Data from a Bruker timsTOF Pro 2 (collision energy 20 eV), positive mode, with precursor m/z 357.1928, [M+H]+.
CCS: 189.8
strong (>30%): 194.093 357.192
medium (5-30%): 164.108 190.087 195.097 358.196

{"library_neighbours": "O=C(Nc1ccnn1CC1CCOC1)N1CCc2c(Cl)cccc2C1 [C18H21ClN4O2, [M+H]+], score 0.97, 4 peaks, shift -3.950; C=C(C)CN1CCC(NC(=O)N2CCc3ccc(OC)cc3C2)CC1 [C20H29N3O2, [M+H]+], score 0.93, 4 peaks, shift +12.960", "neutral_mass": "356.1848", "formula": "C19H24N4O3", "fragments": "194.093 C9H12N3O2+, 190.087 C11H12NO2+, 164.108 C10H14NO+", "smiles": "COc1cccc2c1CCN(C(=O)Nc1ccnn1CC1CCOC1)C2"}
